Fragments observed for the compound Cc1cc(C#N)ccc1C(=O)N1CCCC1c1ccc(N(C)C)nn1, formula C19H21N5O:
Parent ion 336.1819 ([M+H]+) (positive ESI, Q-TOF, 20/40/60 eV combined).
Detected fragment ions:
89.039: 37
91.054: 37
106.065: 62
116.050: 119
131.061: 81
133.077: 169
144.045: 112
146.073: 31
160.087: 66
161.095: 200
174.103: 67
176.119: 905
336.182: 1000
CCS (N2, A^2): 186.3
